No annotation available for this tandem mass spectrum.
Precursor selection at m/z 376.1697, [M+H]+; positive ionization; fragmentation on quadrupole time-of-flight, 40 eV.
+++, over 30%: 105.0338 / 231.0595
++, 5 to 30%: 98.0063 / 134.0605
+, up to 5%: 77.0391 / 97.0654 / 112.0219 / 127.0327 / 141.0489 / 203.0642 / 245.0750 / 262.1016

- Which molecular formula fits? C19H25N3O3S
- Annotated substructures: amide; alcohol; tertiary amine; benzene ring; thiazole
- Molecular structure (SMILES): CN(Cc1csc(CNC(=O)c2ccccc2)n1)C1(CO)CCOCC1
